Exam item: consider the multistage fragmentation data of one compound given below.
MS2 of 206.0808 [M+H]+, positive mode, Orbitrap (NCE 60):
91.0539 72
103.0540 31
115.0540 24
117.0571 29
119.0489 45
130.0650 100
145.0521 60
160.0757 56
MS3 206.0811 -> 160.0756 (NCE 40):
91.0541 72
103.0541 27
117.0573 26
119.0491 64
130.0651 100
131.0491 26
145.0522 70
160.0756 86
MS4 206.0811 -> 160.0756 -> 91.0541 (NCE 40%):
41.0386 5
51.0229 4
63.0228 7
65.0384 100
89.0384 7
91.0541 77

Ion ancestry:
C11H12NO3+ -(CH2O2)-> C10H10NO+ -(C3H3NO)-> C7H7+
Formula: C11H11NO3
Smiles: O=C(O)CN1CCc2ccccc2C1=O
